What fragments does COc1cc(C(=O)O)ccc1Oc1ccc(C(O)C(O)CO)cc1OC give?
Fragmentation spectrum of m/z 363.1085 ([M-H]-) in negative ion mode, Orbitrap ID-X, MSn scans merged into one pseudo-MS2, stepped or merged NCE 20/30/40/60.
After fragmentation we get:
#         M/Z       Abundance
=============================
1         150.0321  100
2         152.0114  35
3         165.0556  31
4         108.0216  27
5         167.0348  26
6         195.0657  21
7         121.0295  15
8         123.0451  14
9         149.0244  14
10        315.0854  14
11        122.0373  13
12        93.0345   8
13        256.0729  8
14        91.0188   4
15        83.0500   3
